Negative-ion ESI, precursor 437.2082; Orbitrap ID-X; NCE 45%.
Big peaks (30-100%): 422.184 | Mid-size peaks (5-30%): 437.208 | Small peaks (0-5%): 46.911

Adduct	[M-H]-
Candidate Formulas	C14H34F3N6O2PS (+0.3 ppm), C18H33ClF2N6S (+2.5 ppm), C26H26N6O (-3.0 ppm), C14H32ClN10O2P (+4.3 ppm); 65 CHNOPSFCl formulas within 5 ppm
Formula	C26H26N6O
Neutral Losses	CH3 (a methyl radical) to 422.184
Smiles	COc1ccc(-c2nc3ccc(-c4nc5ccc(N6CCN(C)CC6)cc5[nH]4)cc3[nH]2)cc1
